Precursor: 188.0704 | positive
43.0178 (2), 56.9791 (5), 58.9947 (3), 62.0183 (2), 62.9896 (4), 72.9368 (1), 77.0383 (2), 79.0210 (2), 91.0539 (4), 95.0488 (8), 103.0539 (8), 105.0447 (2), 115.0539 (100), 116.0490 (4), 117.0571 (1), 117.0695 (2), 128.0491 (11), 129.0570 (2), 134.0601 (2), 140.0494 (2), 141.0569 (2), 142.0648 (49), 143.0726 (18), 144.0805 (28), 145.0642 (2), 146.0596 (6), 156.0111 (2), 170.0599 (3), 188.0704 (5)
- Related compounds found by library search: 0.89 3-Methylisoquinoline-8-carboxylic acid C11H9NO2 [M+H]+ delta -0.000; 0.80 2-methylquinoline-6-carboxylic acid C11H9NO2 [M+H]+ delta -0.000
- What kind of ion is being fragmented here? [M+H]+
- Neutral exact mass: 187.0633
- Which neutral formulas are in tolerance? C11H9NO2 (-1.1 ppm), C6H10ClN5 (+3.5 ppm)
- Which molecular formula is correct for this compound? C11H9NO2
- Product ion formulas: 146.0596 C9H8NO+, 144.0805 C10H10N+, 143.0726 C10H9N+, 142.0648 C10H8N+, 128.0491 C9H6N+
- Common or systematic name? 2-Methylquinoline-3-carboxylic acid
- Inferred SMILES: Cc1nc2ccccc2cc1C(=O)O
- Instrument: Orbitrap ID-X
- Energy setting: NCE 60
